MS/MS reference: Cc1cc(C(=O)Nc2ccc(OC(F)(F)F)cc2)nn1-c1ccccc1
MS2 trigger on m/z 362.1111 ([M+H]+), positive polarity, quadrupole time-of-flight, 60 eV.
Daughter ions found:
89.039 (20), 103.055 (9), 115.042 (8), 116.050 (30), 130.066 (21), 142.053 (100), 156.069 (10), 185.072 (69)
Collision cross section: 187.2
